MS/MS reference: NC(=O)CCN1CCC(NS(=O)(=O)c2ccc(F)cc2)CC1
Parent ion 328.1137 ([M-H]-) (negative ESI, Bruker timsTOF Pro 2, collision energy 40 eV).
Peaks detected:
# TALL (over 30%)
257.077
# MEDIUM (5 to 30%)
158.993	174.003	95.030
# SHORT (up to 5%)
136.057	110.041	269.078
Ion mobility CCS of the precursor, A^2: 178.1
